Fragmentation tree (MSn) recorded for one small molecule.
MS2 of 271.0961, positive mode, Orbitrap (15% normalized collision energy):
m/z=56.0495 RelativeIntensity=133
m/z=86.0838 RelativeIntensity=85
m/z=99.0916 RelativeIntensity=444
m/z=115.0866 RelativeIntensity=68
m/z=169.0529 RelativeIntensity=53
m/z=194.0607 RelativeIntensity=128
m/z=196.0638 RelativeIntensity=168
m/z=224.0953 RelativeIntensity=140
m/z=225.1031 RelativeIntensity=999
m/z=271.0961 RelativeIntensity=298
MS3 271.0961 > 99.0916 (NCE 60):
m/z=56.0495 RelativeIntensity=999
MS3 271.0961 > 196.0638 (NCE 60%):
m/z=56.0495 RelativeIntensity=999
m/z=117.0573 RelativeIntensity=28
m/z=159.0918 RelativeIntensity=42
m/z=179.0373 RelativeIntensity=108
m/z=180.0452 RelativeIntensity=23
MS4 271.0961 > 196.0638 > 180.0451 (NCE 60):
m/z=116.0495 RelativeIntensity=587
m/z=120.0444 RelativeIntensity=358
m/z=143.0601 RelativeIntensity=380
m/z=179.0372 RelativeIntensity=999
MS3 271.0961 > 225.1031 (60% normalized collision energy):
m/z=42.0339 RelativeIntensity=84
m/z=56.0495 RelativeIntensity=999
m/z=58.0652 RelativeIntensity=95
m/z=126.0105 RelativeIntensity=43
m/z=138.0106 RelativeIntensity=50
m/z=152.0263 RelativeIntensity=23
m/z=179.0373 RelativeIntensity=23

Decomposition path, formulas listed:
C11H16ClN4O2+ -(C6H5ClN2O2)-> C5H11N2+
C11H16ClN4O2+ -(C2H5NO2)-> C9H11ClN3+ -(H2N)-> C9H9ClN2+
C11H16ClN4O2+ -(NO2)-> C11H16ClN3+
adduct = [M+H]+
formula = C11H15ClN4O2
class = Halopyridines
name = Nitenpyram
smiles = CCN(Cc1ccc(Cl)nc1)C(=C[N+](=O)[O-])NC
